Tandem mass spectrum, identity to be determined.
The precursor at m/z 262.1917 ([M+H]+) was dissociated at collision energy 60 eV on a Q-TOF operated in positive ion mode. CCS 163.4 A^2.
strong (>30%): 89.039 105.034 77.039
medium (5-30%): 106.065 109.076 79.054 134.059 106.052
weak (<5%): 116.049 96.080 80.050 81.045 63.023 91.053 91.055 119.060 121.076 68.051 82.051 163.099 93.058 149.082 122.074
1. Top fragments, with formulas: 134.059 C8H8NO+; 109.076 C6H9N2+; 106.065 C7H8N+; 106.052 C6H6N2+; 105.034 C7H5O+; 89.039 C7H5+; 79.054 C6H7+; 77.039 C6H5+
2. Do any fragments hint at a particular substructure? 105.034 = benzoyl; 77.039 = phenyl
3. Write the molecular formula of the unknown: C15H23N3O
4. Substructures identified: amide; primary amine; tertiary amine; benzene ring; pyrrolidine
5. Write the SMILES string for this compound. CN1CCC(CN(C)C(=O)c2ccc(CN)cc2)C1
